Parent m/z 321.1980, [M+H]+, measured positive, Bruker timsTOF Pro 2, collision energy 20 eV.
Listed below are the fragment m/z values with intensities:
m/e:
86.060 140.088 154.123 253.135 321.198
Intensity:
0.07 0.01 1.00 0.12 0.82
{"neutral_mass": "320.1900", "formula": "C18H25FN2O2", "name": "4-cyclopentyl-N-[2-(3-fluorophenyl)ethyl]morpholine-3-carboxamide", "smiles": "O=C(NCCc1cccc(F)c1)C1COCCN1C1CCCC1"}
